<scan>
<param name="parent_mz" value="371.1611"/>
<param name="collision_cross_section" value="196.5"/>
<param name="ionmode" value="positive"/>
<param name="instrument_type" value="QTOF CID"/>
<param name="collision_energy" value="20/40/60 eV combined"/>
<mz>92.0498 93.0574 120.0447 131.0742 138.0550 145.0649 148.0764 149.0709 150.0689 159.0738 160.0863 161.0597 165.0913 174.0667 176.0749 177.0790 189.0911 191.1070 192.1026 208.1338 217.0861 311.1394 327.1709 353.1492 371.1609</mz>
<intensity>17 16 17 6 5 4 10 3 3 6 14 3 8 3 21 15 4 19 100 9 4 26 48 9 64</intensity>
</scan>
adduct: [M+H]+
formula: C20H22N2O5
smiles: COc1cc2c(cc1OC)C(CC(=O)O)N(C(=O)Cc1cccnc1)CC2
